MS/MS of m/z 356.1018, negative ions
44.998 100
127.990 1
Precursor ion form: [M+HCOO]-. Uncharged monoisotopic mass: 311.1037. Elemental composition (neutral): C14H18ClN3O3. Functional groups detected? amide; pyridine; piperidine; aryl chloride. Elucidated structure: CC(=O)NCC(=O)N1CCC(Oc2ccncc2Cl)CC1. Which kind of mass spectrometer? Orbitrap ID-X. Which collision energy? NCE 15%.
